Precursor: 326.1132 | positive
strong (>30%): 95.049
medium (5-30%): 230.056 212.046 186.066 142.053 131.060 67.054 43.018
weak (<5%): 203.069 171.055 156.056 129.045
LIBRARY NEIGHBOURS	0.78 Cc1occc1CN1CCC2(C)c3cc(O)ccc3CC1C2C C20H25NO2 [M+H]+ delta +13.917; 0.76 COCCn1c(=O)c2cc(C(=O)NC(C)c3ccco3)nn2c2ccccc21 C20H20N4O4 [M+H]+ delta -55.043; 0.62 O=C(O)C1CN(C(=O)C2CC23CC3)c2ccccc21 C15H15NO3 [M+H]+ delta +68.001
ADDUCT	[M+H]+
NEUTRAL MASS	325.1063
FORMULA	C17H15N3O4
PRECURSOR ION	C17H16N3O4+
SMILES	Cc1ccc(CC(=O)Nc2cccc(-n3ccc(C(=O)O)n3)c2)o1
INSTRUMENT	Orbitrap ID-X
COLLISION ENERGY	NCE 60%
